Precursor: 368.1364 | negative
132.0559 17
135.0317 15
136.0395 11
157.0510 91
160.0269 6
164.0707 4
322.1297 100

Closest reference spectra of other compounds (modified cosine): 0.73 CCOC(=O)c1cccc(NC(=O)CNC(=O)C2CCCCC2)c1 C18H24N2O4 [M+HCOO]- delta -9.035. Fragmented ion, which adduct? [M+HCOO]-. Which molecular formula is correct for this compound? C17H17N5O2. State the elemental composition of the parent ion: C18H18N5O4-. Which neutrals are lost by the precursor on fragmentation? CH2O2 (formic acid from the adduct) to 322.1297. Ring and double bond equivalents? 12. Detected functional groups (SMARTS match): phenol, guanidine, benzene ring, imidazole. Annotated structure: CCOc1cc(C2N=C(N)Nc3nc4ccccc4n32)ccc1O. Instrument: Orbitrap ID-X. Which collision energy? NCE 15/20/60 merged.
